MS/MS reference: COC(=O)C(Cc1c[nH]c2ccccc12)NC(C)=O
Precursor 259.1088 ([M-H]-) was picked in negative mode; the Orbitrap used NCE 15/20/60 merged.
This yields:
- STRONG: 98.024 [C4H4NO2-]	130.050 [C5H8NO3-]
- MEDIUM: 259.109 [C14H15N2O3-]	41.998 [CNO-]	70.029 [C3H4NO-]
